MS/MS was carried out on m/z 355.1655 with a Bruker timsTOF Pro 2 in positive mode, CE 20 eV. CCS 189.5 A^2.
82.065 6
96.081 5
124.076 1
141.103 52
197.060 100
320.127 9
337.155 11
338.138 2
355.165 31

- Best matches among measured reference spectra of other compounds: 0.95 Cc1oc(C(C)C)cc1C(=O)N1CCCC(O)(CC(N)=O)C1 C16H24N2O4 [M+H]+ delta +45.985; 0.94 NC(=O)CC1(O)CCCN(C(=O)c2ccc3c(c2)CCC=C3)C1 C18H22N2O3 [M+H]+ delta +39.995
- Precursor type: [M+H]+
- What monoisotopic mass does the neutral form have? 354.1580
- Neutral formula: C20H22N2O4
- Give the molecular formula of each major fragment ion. 337.155 C20H21N2O3+; 320.127 C20H18NO3+; 197.060 C13H9O2+; 141.103 C7H13N2O+; 82.065 C5H8N+
- Sum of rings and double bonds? 11
- What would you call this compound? 2-[3-hydroxy-1-(4-phenoxybenzoyl)piperidin-3-yl]acetamide
- Structure, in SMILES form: NC(=O)CC1(O)CCCN(C(=O)c2ccc(Oc3ccccc3)cc2)C1
